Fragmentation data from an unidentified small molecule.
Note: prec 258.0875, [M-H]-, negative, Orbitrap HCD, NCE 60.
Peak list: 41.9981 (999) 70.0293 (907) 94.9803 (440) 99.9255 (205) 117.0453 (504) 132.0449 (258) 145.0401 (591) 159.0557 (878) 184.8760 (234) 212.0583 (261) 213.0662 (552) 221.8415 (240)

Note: [M-H]- assumed; M = 258.0875 + 1.0073 = 259.0948 Da.
Accurate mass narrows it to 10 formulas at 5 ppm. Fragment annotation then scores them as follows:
C8H14ClN7O -0.2 ppm, 58%
C7H14N7O2P +0.5 ppm, 75%
C10H17ClF3NO -1.2 ppm, 36%
C13H13N3O3 -3.5 ppm, 82%
C6H18FN5OS2 +4.2 ppm, 44%
Most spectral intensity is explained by C13H13N3O3; it sits at -3.5 ppm with RDBE 9.
Fragment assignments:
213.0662 C12H9N2O2-, loss of formamide (or NH3 + CO) (CH3NO)
212.0583 C12H8N2O2-, loss of CH4NO
159.0557 C9H7N2O-, loss of C4H5NO2
145.0401 C8H5N2O-, loss of C5H7NO2
132.0449 C8H6NO-, loss of C5H6N2O2
117.0453 C7H5N2-, loss of C6H7NO3
70.0293 C3H4NO-, loss of C10H8N2O2
41.9981 CNO-, loss of C12H12N2O2; cyanate
For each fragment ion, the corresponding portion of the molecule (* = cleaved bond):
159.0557 *C(*)N1Cc2c(N)cccc2C1=O
145.0401 *N1Cc2c(N)cccc2C1=O
70.0293 *CCC(=O)N*
Matched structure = Lenalidomide, C13H13N3O3, Nc1cccc2c1CN(C1CCC(=O)NC1=O)C2=O
